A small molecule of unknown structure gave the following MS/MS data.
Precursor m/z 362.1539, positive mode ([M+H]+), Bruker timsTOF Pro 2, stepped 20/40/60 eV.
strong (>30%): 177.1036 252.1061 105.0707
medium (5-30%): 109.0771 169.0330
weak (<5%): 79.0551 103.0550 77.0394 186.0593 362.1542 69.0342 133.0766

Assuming [M+H]+, subtracting the adduct gives 362.1539 - 1.0073 = 361.1466 Da for the neutral.
Searched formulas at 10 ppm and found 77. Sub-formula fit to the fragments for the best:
C11H23N9OS2 -0.2 ppm, 100%
C16H17F2N7O +1.0 ppm, 100%
C18H23N3O3S +1.7 ppm, 100%
Coverage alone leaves C18H23N3O3S and C11H23N9OS2 tied. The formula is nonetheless C18H23N3O3S (+1.7 ppm, RDBE 9).
Proposed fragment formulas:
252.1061 C13H18NO2S+, loss of C5H6N2O
177.1036 C10H13N2O+, loss of C8H11NO2S
169.0330 C8H9O2S+, loss of C10H15N3O
109.0771 C6H9N2+, loss of C12H15NO3S
105.0707 C8H9+, loss of C10H15N3O3S
Pieces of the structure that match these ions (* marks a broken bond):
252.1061 *C1(NS(=O)(=O)c2ccc(C)c(C)c2)CCCC1
177.1036 *C1(c2noc(C3CC3)n2)CCCC1
169.0330 *S(=O)(=O)c1ccc(C)c(C)c1
105.0707 *c1ccc(C)c(C)c1
Final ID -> Cc1ccc(S(=O)(=O)NC2(c3noc(C4CC4)n3)CCCC2)cc1C | C18H23N3O3S
